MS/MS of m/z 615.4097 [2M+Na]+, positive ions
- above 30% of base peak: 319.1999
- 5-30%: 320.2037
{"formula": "C16H28N2O3", "instrument": "Bruker timsTOF Pro 2", "collision_energy": "40 eV", "ccs": "261.6"}
